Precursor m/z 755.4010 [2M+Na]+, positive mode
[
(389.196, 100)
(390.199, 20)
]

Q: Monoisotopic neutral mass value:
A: 366.2056
Q: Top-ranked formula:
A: C21H26N4O2
Q: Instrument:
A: Bruker timsTOF Pro 2
Q: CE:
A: stepped 20/40/60 eV
Q: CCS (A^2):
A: 288.3
